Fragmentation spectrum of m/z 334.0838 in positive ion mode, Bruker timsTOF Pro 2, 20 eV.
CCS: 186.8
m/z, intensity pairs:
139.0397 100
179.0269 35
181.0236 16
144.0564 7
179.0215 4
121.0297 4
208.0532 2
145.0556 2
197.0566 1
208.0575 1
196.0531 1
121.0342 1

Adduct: [M+H]+. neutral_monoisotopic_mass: 333.0768. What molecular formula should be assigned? C17H16ClNO4. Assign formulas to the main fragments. 179.0269 C10H8ClO+, 179.0215 C8H5NO4+, 139.0397 C7H7O3+, 121.0297 C7H5O2+. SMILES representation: Cc1oc(CNC(=O)C2CC2c2cccc(Cl)c2)cc1C(=O)O.
